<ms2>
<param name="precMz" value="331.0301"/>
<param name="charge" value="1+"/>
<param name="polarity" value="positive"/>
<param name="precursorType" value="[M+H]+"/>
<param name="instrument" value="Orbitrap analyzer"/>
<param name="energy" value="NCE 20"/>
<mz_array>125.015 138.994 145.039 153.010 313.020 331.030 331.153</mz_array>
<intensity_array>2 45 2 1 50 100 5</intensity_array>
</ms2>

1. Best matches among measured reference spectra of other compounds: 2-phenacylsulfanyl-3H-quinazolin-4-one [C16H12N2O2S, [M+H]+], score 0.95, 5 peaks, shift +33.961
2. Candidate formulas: C16H11ClN2O2S (-0.5 ppm), C12H9F2N2O5P (+3.4 ppm), C10H6F3N6O2P (-4.2 ppm); 57 CHNOPSFCl formulas within 5 ppm
3. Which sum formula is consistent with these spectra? C16H11ClN2O2S
4. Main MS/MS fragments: 313.020 C16H10ClN2OS+, 138.994 C7H4ClO+
5. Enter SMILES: S(CC(=O)c1ccc(Cl)cc1)c1nc(=O)c2ccccc2[nH]1
